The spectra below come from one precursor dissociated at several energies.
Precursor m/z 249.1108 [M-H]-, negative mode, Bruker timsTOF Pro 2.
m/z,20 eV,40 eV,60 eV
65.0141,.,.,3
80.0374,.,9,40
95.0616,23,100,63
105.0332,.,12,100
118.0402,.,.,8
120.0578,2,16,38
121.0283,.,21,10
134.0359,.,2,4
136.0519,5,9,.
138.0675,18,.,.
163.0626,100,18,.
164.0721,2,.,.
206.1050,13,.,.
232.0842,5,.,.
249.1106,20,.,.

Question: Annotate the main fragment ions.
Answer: 206.1050 C9H12N5O-, 163.0626 C7H7N4O-, 95.0616 C5H7N2-, 80.0374 C4H4N2-
Question: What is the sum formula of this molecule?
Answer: C10H14N6O2
Question: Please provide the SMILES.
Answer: CCc1cc(-c2nc(C(C)NC(N)=O)no2)n[nH]1
